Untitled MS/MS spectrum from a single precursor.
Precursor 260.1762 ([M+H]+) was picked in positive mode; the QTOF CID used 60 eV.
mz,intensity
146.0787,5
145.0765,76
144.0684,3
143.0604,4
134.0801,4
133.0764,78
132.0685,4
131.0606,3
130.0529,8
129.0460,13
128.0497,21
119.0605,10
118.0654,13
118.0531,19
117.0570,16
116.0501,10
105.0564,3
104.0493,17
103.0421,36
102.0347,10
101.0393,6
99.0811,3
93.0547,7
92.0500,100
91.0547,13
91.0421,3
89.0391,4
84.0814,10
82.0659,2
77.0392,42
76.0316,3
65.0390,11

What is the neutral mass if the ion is [M+H]+? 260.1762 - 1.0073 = 259.1689 Da.
How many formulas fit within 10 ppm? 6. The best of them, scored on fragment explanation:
C15H21N3O +1.8 ppm, 97%
C12H22FN3O2 -2.6 ppm, 9%
C13H26NO2P -4.6 ppm, 8%
C14H26ClNO -5.3 ppm, 5%
C8H18FN9 +7.7 ppm, 67%
Consensus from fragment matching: C15H21N3O (+1.8 ppm error, RDBE 7).
Fragments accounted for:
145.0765 C9H9N2+, loss of C6H13NO
133.0764 C8H9N2+, loss of C7H13NO
129.0460 C8H5N2+, loss of C7H17NO
128.0497 C9H6N+, loss of C6H16N2O
119.0605 C7H7N2+, loss of C8H15NO
118.0531 C7H6N2+, loss of C8H16NO
92.0500 C6H6N+, loss of C9H16N2O
77.0392 C6H5+, loss of C9H17N3O; phenyl
65.0390 C5H5+, loss of C10H17N3O
Substructures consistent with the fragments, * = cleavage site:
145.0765 *Cc1nc2ccccc2n1C
133.0764 *c1nc2ccccc2n1C
129.0460 *c1nc2ccccc2n1C
119.0605 *c1nc2ccccc2n1*
The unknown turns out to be [(1-methyl-1H-1,3-benzodiazol-2-yl)methyl][1-(oxolan-2-yl)ethyl]amine; its formula is C15H21N3O and its SMILES is CC(NCc1nc2ccccc2n1C)C1CCCO1.
